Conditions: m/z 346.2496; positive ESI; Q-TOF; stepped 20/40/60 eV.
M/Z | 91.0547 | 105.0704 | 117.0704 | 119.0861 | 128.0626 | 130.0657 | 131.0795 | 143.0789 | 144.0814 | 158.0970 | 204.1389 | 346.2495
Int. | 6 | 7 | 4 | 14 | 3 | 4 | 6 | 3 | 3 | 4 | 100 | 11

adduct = [M+H]+
neutral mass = 345.2416
formula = C20H31N3O2
smiles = Cc1ccc(C(CN2CCOCC2)NCC(=O)NC2CCCC2)cc1
